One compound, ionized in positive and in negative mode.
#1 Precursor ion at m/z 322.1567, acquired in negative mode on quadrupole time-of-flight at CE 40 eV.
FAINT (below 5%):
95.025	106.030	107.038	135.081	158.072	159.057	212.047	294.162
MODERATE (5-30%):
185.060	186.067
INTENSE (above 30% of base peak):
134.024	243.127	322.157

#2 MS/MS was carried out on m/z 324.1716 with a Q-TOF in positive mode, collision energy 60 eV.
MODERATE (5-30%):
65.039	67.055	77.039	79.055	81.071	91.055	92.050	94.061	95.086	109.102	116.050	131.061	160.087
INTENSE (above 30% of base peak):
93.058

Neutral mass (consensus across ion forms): 323.1640 from 322.1567 as [M-H]-, 323.1643 from 324.1716 as [M+H]+
- What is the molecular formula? C19H21N3O2
- Give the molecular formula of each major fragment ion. from the [M+H]+ precursor, 109.102 C8H13+, 95.086 C7H11+, 93.058 C6H7N+, 92.050 C6H6N+, 67.055 C5H7+
- Compound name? 2-{bicyclo[2.2.1]heptan-2-yl}-N-[4-(pyrazin-2-yloxy)phenyl]acetamide
- Output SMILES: O=C(CC1CC2CCC1C2)Nc1ccc(Oc2cnccn2)cc1
